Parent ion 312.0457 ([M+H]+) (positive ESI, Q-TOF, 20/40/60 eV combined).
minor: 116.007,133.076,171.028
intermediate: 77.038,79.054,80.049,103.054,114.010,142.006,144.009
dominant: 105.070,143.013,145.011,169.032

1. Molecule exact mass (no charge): 311.0383
2. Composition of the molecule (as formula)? C14H14ClNO3S
3. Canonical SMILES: S(=O)(=O)(Nc1cc(Cl)ccc1O)c1ccc(C)c(C)c1
